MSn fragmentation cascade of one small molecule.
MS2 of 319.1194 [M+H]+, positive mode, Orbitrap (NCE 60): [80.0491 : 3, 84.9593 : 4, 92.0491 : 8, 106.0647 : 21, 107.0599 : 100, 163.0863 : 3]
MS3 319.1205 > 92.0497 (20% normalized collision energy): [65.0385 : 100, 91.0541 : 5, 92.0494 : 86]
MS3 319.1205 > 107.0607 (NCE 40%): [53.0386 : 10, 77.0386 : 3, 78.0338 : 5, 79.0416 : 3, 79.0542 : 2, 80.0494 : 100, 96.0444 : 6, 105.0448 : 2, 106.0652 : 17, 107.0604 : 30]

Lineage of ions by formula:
C17H20ClN2O2+ -(C11H14ClNO2)-> C6H6N+
C17H20ClN2O2+ -(C11H13ClO2)-> C6H7N2+
formula	C17H19ClN2O2
smiles	Cc1cc(OC(C)C(=O)NCc2cccnc2)cc(C)c1Cl
